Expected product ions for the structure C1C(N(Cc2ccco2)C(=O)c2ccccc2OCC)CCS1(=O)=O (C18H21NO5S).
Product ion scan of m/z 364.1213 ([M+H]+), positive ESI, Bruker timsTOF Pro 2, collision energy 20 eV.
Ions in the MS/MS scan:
81.0336 999 C5H5O+
121.0652 97 C8H9O+
135.0802 29 C9H11O+
149.0601 684 C9H9O2+
